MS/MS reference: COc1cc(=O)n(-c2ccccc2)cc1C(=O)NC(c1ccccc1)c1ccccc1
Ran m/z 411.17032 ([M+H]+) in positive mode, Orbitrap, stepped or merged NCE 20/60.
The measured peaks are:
mz:411.17014 int:100 C26H23N2O3+, mz:167.08543 int:62 C13H11+, mz:202.08638 int:17 C12H12NO2+, mz:165.06984 int:10 C13H9+, mz:245.09252 int:10 C13H13N2O3+, mz:152.06180 int:9, mz:166.07771 int:7 C13H10+, mz:171.06786 int:5 C11H9NO+, mz:170.05996 int:4 C11H8NO+, mz:200.07084 int:3 C12H10NO2+, mz:182.09657 int:3 C13H12N+, mz:126.05434 int:3 C6H8NO2+
